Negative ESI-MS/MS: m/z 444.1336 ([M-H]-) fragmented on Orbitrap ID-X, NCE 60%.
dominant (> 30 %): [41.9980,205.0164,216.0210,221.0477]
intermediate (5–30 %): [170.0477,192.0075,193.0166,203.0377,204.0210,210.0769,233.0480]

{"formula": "C22H24ClN3O5", "diagnostic_ions": "41.9980 = cyanate", "name": "7'-CHLORO-1-(3,4,5-TRIMETHOXYBENZOYL)-3',4'-DIHYDRO-1'H-SPIRO[PIPERIDINE-4,2'-QUINAZOLIN]-4'-ONE", "smiles": "COc1cc(C(=O)N2CCC3(CC2)NC(=O)c2ccc(Cl)cc2N3)cc(OC)c1OC"}
